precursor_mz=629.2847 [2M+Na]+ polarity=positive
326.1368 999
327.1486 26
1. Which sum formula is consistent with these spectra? C17H21NO4
2. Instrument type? Bruker timsTOF Pro 2
3. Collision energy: 20 eV
4. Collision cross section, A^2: 249.3
